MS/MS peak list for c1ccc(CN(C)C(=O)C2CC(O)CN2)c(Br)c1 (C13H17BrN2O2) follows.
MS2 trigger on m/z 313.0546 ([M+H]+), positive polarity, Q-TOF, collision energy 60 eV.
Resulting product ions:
m/z: 168.9653 90.0468 89.0394 86.0604 68.0497
RelativeIntensity: 100 27 10 33 12
